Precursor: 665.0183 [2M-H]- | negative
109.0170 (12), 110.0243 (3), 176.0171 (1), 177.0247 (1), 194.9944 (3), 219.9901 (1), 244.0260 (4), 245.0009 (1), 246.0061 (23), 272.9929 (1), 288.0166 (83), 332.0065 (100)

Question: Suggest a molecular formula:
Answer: C15H11NO4S2
Question: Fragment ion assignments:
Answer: 332.0065 C15H10NO4S2-, 288.0166 C14H10NO2S2-, 244.0260 C13H10NS2-, 109.0170 C5H3NO2-
Question: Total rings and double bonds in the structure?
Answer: 11
Question: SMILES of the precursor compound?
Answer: O=C(O)c1ccc(C(=O)NC(c2cccs2)c2cccs2)o1
Question: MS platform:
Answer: Bruker timsTOF Pro 2
Question: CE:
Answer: 20/40/60 eV combined
Question: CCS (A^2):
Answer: 245.0
